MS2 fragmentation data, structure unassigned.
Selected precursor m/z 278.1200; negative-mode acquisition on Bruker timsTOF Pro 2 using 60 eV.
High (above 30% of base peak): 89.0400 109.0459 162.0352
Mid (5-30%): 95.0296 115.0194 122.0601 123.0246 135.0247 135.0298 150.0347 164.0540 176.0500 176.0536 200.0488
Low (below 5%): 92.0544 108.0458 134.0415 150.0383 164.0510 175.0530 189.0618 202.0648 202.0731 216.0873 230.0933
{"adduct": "[M-H]-", "formula": "C15H18FNO3", "smiles": "Cc1cc(F)ccc1C(=O)N1CCCC(C)C1C(=O)O", "name": "1-(4-fluoro-2-methylbenzoyl)-3-methylpiperidine-2-carboxylic acid"}
